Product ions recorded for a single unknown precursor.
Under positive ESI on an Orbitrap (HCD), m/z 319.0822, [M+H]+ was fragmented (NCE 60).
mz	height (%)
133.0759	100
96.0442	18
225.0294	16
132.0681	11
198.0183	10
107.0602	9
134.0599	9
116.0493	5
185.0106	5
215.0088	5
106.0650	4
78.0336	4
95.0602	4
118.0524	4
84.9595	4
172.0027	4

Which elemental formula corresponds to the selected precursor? C15H13F2N4S+. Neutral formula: C15H12F2N4S. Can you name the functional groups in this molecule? aniline nitrogen, benzene ring, pyridine, thiazole, aryl fluoride. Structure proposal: c1ccc(N2CC(Nc3nc4c(F)cc(F)cc4s3)C2)nc1. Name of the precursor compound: 4,6-difluoro-N-[1-(pyridin-2-yl)azetidin-3-yl]-1,3-benzothiazol-2-amine.
